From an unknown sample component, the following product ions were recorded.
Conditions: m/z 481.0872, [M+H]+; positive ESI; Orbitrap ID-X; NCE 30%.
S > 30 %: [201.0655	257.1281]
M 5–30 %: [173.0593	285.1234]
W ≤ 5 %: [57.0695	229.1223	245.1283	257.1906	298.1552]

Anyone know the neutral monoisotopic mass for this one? 480.0797
Formula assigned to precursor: C23H22BrN4O3+
What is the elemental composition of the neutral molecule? C23H21BrN4O3
How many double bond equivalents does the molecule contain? 15
Present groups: benzene ring; aryl bromide
Q: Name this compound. 2-{[3-(2-BROMOPHENYL)-1,2,4-OXADIAZOL-5-YL]METHYL}-6-(4-BUTOXYPHENYL)-2,3-DIHYDROPYRIDAZIN-3-ONE
What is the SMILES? Brc1ccccc1-c1noc(Cn2nc(-c3ccc(OCCCC)cc3)ccc2=O)n1
